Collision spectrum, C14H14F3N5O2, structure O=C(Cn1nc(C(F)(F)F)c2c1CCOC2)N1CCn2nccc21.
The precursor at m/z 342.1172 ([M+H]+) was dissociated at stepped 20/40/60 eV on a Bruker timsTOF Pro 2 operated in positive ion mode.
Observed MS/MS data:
110.0718 33 C5H8N3+
122.0718 15
127.0359 3
128.0312 3
148.0374 3
155.0422 4
175.0485 51 C7H6F3N2+
187.0484 3 C8H6F3N2+
205.0590 26 C8H8F3N2O+
312.1075 9 C13H13F3N5O+
324.1072 6 C14H13F3N5O+
342.1183 100 C14H15F3N5O2+
